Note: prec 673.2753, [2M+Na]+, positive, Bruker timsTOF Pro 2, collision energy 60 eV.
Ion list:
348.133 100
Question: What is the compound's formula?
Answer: C18H19N3O3
